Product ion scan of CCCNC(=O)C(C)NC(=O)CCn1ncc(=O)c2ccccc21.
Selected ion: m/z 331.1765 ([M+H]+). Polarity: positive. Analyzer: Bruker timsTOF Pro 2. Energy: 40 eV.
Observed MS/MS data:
large, 30-100%: m/z 132.0453, 147.0557 [C8H7N2O+], 159.0559 [C9H7N2O+]
medium, 5-30%: m/z 86.0967 [C5H12N+], 98.0603 [C5H8NO+], 201.0668 [C11H9N2O2+]
small, 0-5%: m/z 114.0933 [C6H12NO+], 244.1089 [C13H14N3O2+]
CCS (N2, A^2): 171.4
